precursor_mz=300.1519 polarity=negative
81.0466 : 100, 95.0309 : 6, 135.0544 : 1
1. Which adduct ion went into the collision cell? [M-H]-
2. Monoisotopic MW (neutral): 301.1590
3. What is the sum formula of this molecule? C17H20FN3O
4. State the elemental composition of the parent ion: C17H19FN3O-
5. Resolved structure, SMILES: Cc1cnn(CCC(=O)NC(c2ccc(F)cc2)C2CC2)c1
6. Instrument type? Bruker timsTOF Pro 2
7. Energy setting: 40 eV
8. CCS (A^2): 172.7
